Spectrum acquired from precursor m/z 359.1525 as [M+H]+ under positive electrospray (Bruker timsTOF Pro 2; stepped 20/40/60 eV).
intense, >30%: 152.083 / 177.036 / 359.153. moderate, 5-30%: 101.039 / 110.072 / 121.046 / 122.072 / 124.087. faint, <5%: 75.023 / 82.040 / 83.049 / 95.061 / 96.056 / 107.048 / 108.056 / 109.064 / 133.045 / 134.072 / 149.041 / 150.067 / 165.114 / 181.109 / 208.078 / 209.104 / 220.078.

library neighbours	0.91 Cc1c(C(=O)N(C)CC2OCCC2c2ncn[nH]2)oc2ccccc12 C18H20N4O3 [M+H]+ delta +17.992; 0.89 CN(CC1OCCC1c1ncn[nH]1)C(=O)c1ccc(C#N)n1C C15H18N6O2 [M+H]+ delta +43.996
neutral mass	358.1441
formula	C18H19FN4O3
rdbe	11
smiles	Cc1c(C(=O)N(C)CC2OCCC2c2ncn[nH]2)oc2c(F)cccc12
